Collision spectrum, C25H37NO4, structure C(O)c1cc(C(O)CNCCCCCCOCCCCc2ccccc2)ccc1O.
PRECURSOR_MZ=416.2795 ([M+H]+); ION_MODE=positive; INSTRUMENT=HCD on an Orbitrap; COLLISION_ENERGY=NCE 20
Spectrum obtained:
TALL, above 30% of base peak | 119.0855 [C9H11+] 232.1701 [C15H22NO+] 398.2698 [C25H36NO3+]
MEDIUM, 5-30% | 380.2594 [C25H34NO2+] 135.0805 [C9H11O+] 248.1648 [C15H22NO2+] 91.0541 [C7H7+] 230.1546 [C15H20NO+]
SHORT, below 5% | 416.2801 [C25H38NO4+] 133.1011 [C10H13+] 133.0649 [C9H9O+]
